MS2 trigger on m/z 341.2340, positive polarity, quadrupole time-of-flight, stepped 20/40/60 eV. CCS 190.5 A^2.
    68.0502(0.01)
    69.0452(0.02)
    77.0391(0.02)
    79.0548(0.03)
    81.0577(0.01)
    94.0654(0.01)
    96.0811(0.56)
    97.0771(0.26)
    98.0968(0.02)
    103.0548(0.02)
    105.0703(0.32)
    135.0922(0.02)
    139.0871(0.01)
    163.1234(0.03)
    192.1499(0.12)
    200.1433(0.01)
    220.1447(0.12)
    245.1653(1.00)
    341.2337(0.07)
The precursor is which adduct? [M+H]+. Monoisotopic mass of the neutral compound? 340.2263. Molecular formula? C20H28N4O. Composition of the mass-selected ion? C20H29N4O+. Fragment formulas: 245.1653 C15H21N2O+; 220.1447 C12H18N3O+; 105.0703 C8H9+; 97.0771 C5H9N2+; 96.0811 C6H10N+. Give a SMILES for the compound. CCn1ccnc1C1CCCCN1CC(=O)NCc1ccc(C)cc1.
